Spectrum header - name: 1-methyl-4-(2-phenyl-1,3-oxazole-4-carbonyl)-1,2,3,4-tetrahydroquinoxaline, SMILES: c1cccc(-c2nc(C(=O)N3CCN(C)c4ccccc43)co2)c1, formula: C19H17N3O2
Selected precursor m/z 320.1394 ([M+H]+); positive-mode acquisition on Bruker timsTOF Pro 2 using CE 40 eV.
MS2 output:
- [89.040]=3 C7H5+
- [105.034]=3
- [116.050]=44 C8H6N+
- [133.077]=21 C8H9N2+
- [144.045]=19 C9H6NO+
- [146.084]=2 C9H10N2+
- [147.093]=18 C9H11N2+
- [148.100]=100 C9H12N2+
- [172.040]=34 C10H6NO2+
- [320.141]=3 C19H18N3O2+
